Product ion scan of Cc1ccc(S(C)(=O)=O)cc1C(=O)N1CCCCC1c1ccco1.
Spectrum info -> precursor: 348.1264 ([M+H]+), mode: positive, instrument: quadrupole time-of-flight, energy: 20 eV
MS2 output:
135.081 98 C9H11O+; 197.027 100 C9H9O3S+; 199.024 7; 214.054 5 C9H12NO3S+; 280.101 64 C14H18NO3S+; 282.099 6; 348.128 7 C18H22NO4S+
Ion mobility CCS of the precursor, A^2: 181.0
